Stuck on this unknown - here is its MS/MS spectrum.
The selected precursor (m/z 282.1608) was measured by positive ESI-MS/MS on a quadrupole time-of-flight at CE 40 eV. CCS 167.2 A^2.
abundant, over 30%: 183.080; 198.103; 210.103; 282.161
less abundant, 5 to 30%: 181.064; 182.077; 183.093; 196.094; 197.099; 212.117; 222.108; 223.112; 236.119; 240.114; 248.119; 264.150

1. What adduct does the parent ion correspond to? [M+H]+
2. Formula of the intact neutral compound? C17H19N3O
3. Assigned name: 8-ethyl-4-(3-hydroxypiperidin-1-yl)quinoline-3-carbonitrile
4. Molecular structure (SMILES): CCc1cccc2c(N3CCCC(O)C3)c(C#N)cnc12
